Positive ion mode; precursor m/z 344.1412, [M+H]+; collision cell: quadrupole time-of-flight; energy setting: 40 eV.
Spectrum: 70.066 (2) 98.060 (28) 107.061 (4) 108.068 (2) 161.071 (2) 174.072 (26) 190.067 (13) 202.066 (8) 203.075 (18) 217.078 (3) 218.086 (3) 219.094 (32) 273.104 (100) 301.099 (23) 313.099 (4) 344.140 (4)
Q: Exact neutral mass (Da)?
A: 343.1332
Q: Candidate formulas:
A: C11H18FN9OS (+0.1 ppm), C18H18FN3O3 (+2.1 ppm), C12H20F3N3O5 (-4.6 ppm), C12H19FN7O2P (+5.1 ppm), C21H17N3O2 (+5.4 ppm); 60 CHNOPSFCl formulas within 10 ppm
Q: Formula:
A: C18H18FN3O3
Q: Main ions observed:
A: 273.104 C15H14FN2O2+; 219.094 C12H12FN2O+; 98.060 C5H8NO+
Q: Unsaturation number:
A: 11
Q: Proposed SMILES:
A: CN1CC(C(=O)NCc2ccnc(Oc3ccc(F)cc3)c2)CC1=O
